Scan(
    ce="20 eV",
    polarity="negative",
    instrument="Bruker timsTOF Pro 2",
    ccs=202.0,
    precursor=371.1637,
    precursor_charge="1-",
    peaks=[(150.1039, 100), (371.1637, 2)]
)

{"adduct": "[M-H]-", "neutral_mass": "372.1717", "candidate_formulas": "C20H25ClN4O (-1.9 ppm), C23H23F3O (+2.4 ppm), C16H28F3O4P (+8.7 ppm), C15H31ClFN2O3P (-9.4 ppm); 77 CHNOPSFCl formulas within 10 ppm", "formula": "C20H25ClN4O", "smiles": "CC1CC1C(NC(=O)N1CCCC(c2ncc[nH]2)C1)c1ccc(Cl)cc1"}
